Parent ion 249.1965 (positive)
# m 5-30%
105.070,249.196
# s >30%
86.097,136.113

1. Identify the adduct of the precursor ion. [M+H]+
2. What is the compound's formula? C15H24N2O
3. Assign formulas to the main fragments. 136.113 C9H14N+; 105.070 C8H9+; 86.097 C5H12N+
4. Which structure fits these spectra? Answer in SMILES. CN(CCc1ccccc1)C(=O)C(N)C(C)(C)C
5. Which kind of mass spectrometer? Bruker timsTOF Pro 2
6. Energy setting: 20 eV
7. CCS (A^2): 155.4
